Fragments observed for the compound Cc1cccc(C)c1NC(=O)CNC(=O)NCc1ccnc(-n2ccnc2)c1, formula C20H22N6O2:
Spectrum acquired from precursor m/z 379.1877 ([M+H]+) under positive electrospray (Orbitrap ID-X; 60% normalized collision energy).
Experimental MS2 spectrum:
picco 105.070: 3 C8H9+ | picco 107.073: 2 C7H9N+ | picco 122.096: 54 C8H12N+ | picco 131.060: 3 C8H7N2+ | picco 151.050: 3 | picco 158.071: 6 C9H8N3+ | picco 159.079: 16 C9H9N3+ | picco 165.066: 8 | picco 174.066: 7 C9H8N3O+ | picco 175.098: 6 C9H11N4+ | picco 201.077: 100 C10H9N4O+
